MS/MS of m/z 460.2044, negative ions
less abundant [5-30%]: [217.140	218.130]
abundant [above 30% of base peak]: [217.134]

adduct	[M-H]-
candidate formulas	C27H28FN3O3 (+0.4 ppm), C19H38ClF2N3OS2 (+0.8 ppm), C18H40ClN3O4S2 (-6.9 ppm); 165 CHNOPSFCl formulas within 10 ppm
formula	C27H28FN3O3
smiles	O=C(NCc1ccccc1)C1CCN(C(=O)NCc2ccccc2Oc2ccc(F)cc2)CC1
instrument	Bruker timsTOF Pro 2
collision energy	40 eV
ccs	210.0
